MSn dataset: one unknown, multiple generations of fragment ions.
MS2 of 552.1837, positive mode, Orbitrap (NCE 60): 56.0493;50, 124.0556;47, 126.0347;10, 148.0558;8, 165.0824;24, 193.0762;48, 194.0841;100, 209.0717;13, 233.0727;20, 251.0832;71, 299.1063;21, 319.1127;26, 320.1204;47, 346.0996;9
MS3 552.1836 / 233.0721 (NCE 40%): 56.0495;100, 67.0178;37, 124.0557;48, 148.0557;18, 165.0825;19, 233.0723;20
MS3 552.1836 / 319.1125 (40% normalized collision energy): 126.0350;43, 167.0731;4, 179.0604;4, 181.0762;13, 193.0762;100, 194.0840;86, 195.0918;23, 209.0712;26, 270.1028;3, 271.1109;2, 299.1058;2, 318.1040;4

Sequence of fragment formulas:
C31H24F2N5O3+, minus C19H14FN3O gives C12H10FN2O2+
- Selected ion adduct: [M+H]+
- Assigned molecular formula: C31H23F2N5O3
- Likely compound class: Benzene and substituted derivatives / Anilides
- Elucidated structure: Cc1c(C(=O)Nc2ccc(Oc3ccnc4[nH]cc(-c5ccccc5)c34)c(F)c2)c(=O)n(-c2ccc(F)cc2)n1C
